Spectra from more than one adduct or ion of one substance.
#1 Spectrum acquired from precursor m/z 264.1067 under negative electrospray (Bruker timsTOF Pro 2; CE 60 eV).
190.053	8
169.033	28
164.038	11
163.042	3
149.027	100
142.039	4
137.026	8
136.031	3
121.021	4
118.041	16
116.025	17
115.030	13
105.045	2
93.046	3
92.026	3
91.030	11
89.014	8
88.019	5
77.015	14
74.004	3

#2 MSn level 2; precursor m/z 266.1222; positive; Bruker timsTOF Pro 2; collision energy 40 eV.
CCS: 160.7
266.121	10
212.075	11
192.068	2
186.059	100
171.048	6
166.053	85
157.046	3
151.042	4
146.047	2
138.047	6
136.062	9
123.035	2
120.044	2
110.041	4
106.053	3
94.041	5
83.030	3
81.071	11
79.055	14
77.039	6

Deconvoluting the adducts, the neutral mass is 265.1140 from 264.1067 as [M-H]-; 265.1149 from 266.1222 as [M+H]+.
Question: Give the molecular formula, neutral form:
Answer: C12H13F2N5
Question: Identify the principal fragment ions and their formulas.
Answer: from the [M+H]+ precursor, 212.075 C8H8F2N5+, 186.059 C6H6F2N5+, 166.053 C6H5FN5+, 81.071 C6H9+, 79.055 C6H7+
Question: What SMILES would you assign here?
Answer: FC(F)c1nnc2ccc(NC3CC=CCC3)nn12
